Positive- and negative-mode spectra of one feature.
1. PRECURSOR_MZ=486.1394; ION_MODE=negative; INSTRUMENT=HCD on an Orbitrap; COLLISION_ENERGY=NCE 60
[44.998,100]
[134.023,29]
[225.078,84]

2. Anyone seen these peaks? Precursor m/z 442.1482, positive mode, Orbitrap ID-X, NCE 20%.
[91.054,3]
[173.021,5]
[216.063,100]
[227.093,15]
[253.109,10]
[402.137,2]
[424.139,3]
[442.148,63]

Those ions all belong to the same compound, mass 441.1412 from 486.1394 as [M+HCOO]-; 441.1409 from 442.1482 as [M+H]+.
Give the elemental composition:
C22H18F3N5O2
List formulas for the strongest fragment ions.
from the [M+HCOO]- precursor, 225.078 C12H9N4O-
Please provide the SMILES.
O=C(NCCn1ncc2c(=O)n(Cc3ccccc3)cnc21)c1ccccc1C(F)(F)F
